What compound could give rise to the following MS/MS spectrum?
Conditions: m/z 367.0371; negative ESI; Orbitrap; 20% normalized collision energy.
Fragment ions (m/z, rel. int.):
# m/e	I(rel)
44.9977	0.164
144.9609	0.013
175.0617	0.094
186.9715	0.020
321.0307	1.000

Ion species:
[M+HCOO]-
Which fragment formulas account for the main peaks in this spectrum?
321.0307 C14H11Cl2N4O-; 175.0617 C8H7N4O-
What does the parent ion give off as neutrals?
CH2O2 (formic acid from the adduct) to 321.0307
From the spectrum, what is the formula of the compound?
C14H12Cl2N4O
Structure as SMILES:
Clc1cc(Cl)cc(-c2ccc(CNc3n[nH]c(C)n3)o2)c1
